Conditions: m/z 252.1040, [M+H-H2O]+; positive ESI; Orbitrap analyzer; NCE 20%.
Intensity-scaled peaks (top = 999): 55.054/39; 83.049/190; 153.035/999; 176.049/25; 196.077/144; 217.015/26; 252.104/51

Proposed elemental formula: C13H16FNO4. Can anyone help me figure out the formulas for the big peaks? 196.077 C10H11FNO2+; 153.035 C8H6FO2+; 83.049 C5H7O+. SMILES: COc1ccc(C(=O)NC(C)C(C)C(=O)O)c(F)c1.
